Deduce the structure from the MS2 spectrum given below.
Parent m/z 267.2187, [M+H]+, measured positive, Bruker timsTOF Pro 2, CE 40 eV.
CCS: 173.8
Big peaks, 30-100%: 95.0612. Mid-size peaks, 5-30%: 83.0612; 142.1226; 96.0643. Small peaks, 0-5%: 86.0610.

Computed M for [M+H]+: 267.2187 - 1.0073 = 266.2114
Neutral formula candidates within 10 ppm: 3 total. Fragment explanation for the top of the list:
C11H27FN4O2 -1.4 ppm, 71%
C14H26N4O +2.9 ppm, 96%
C7H23FN10 +8.7 ppm, 4%
The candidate C14H26N4O wins on explained fragment intensity; error +2.9 ppm, RDBE 4.
Diagnostic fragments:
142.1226 C8H16NO+, loss of C6H11N3
95.0612 C5H7N2+, loss of C9H20N2O
83.0612 C4H7N2+, loss of C10H20N2O
Fragment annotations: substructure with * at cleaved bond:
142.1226 *C1CN(CC(C)C)CCO1
95.0612 *Cc1cncn1C
83.0612 *c1cncn1C
Identity: [(1-methyl-1H-imidazol-5-yl)methyl]({[4-(2-methylpropyl)morpholin-2-yl]methyl})amine, C14H26N4O, structure CC(C)CN1CCOC(CNCc2cncn2C)C1.
